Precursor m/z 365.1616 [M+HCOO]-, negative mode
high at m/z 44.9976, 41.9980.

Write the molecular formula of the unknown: C19H20N4O. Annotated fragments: 41.9980 CNO-. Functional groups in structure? amide, benzene ring, indole, pyrimidine. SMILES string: O=C(NCCc1c[nH]c2ccccc12)c1ncnc2c1CCCC2. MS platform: Orbitrap ID-X. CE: 60% (normalized).
